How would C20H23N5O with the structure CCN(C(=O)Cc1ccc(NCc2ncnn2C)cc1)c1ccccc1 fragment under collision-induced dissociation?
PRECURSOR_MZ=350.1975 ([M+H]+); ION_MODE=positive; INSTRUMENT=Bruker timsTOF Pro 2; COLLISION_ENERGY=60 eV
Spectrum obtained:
77.0389		14.9 <C6H5+>
84.0558		68.3 <C3H6N3+>
89.0387		10.3 <C7H5+>
90.0467		15.6 <C7H6+>
91.0545		30.4 <C7H7+>
92.0550		19.0
93.0574		11.2 <C6H7N+>
94.0653		14.6 <C6H8N+>
96.0555		5.3 <C4H6N3+>
106.0653		28.9 <C7H8N+>
117.0572		10.0 <C8H7N+>
118.0654		100.0 <C8H8N+>
119.0730		56.6 <C8H9N+>
120.0446		43.7 <C7H6NO+>
122.0968		20.0 <C8H12N+>
130.0650		2.5 <C9H8N+>
145.0762		3.3 <C9H9N2+>
146.0603		41.7 <C9H8NO+>
148.0754		2.0 <C9H10NO+>
201.1137		3.2 <C11H13N4+>
CCS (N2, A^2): 184.6
